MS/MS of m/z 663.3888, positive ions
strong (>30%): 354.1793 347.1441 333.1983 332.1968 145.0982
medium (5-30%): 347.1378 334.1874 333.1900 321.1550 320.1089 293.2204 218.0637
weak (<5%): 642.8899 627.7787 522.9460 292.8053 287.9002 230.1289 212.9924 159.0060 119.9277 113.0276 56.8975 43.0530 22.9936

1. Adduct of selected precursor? [2M+H]+
2. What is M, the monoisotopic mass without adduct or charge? 331.1896
3. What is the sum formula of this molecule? C18H25N3O3
4. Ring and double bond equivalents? 8
5. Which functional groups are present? amide; urea; benzene ring
6. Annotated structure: NC(=O)C1CCC(CNC(=O)NC2CCCC2c2ccccc2)O1
7. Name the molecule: 5-[({[(1R,2S)-2-phenylcyclopentyl]carbamoyl}amino)methyl]oxolane-2-carboxamide
8. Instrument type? Bruker timsTOF Pro 2
9. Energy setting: 20/40/60 eV combined
10. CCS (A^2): 250.1
